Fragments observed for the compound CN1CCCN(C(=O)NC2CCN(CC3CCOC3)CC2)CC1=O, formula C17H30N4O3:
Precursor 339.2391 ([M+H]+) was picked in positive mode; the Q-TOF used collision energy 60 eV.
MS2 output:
70.066,0.124 (C4H8N+)
82.066,0.028 (C5H8N+)
83.050,0.050 (C5H7O+)
83.074,0.023 (C5H9N+)
84.082,0.033 (C5H10N+)
96.045,0.032 (C5H6NO+)
96.081,0.114 (C6H10N+)
98.097,0.971 (C6H12N+)
125.072,0.038 (C6H9N2O+)
127.087,0.389 (C6H11N2O+)
139.087,1.000 (C7H11N2O+)
211.145,0.174 (C11H19N2O2+)
